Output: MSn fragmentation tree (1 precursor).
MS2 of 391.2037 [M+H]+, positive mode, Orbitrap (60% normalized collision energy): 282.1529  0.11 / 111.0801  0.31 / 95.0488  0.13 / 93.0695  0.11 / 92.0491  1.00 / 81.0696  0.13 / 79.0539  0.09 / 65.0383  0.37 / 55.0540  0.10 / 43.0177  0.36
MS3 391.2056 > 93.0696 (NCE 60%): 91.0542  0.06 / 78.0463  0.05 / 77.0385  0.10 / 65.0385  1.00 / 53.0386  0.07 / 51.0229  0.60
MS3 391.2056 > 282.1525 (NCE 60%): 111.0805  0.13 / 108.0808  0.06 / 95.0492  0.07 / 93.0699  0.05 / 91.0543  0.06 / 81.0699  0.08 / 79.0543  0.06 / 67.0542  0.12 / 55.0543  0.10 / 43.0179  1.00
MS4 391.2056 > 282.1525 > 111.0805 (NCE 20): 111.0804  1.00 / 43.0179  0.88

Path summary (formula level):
C21H31N2O3S+ -(C14H22N2O3S)-> C7H9+
C21H31N2O3S+ -(C6H7NO)-> C15H24NO2S+ -(C8H13NOS)-> C7H11O+
Question: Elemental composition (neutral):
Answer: C21H30N2O3S
Question: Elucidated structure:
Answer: CC12CC(CN3CCOC4(CCS(=O)(=Nc5ccccc5)CC4)C3)(CO1)C2
